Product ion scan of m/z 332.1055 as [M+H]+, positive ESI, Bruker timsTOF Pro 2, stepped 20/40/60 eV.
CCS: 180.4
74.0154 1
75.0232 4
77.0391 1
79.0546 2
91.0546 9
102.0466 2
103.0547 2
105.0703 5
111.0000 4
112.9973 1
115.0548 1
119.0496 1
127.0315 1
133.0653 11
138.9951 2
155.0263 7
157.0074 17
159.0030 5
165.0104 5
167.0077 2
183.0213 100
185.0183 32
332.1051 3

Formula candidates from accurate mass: C18H18ClNO3 (+2.1 ppm), C16H20ClF2NS (+2.8 ppm), C17H15F2N3S (+8.3 ppm); 66 CHNOPSFCl formulas within 10 ppm. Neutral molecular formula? C18H18ClNO3. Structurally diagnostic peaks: 91.0546 = benzyl/tropylium. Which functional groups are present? alcohol, secondary amine, benzene ring, aryl chloride. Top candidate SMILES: c12cc(CNC3c4ccccc4CC3O)cc(Cl)c1OCCO2.
